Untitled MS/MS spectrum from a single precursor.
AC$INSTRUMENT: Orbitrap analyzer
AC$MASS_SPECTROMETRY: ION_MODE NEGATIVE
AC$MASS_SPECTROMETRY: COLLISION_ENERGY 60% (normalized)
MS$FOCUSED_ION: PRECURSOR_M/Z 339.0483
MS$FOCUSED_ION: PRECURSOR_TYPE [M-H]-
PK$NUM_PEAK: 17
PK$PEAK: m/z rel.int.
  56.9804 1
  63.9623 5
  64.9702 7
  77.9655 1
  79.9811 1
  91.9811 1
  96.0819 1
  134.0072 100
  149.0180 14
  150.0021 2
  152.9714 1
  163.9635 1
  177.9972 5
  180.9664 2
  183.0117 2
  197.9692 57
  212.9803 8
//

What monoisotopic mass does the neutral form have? 340.0551
Which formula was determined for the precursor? C14H15N2O4S2-
For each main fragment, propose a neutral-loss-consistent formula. 212.9803 C7H5N2O2S2-, 197.9692 C7H4NO2S2-, 134.0072 C7H4NS-, 64.9702 HO2S-, 63.9623 O2S-
m/z 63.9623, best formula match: O2S-
What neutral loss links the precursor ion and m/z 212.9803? C7H10O2
Formula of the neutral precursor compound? C14H16N2O4S2
rdbe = 8
What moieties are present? carboxylic acid, sulfonamide, pyridine, pyrrolidine, thiophene
Deduced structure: CCC1C(C(=O)O)CCN1S(=O)(=O)c1cnc2ccsc2c1
